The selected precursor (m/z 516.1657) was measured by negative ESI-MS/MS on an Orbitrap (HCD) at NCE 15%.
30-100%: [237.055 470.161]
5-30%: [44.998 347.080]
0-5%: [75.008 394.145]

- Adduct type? [M+HCOO]-
- Formulas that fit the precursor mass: C24H29F4NS2 (-0.5 ppm), C28H25NO6 (-1.5 ppm), C19H34ClNO8S (-4.0 ppm), C17H28ClF2N5O6 (-4.5 ppm); 128 CHNOPSFCl formulas within 5 ppm
- What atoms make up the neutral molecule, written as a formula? C28H25NO6
- Assigned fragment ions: 470.161 C28H24NO6-; 347.080 C20H13NO5-; 237.055 C15H9O3-
- RDB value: 17
- Name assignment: EiM07-19709
- SMILES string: COC(=O)C(Cc1ccccc1)NC(=O)C(C)Oc1ccc2c(-c3ccccc3)cc(=O)oc2c1
